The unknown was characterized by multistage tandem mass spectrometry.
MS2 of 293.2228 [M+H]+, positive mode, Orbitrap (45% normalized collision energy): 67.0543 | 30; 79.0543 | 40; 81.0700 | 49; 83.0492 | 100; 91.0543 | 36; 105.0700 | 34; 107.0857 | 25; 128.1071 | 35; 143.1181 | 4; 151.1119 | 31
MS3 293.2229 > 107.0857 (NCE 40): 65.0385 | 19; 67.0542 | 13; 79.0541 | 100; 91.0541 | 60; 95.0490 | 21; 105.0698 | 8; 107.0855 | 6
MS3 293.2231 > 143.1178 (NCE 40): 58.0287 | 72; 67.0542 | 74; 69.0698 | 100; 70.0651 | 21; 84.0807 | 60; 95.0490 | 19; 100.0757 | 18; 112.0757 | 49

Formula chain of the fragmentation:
C17H29N2O2+ -(C9H18N2O2)-> C8H11+
C17H29N2O2+ -(C10H14O)-> C7H15N2O+
Q: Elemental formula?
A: C17H28N2O2
Q: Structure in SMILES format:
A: CNC(=O)C1CCCC1NC1C2CCOC2C12CCCC2
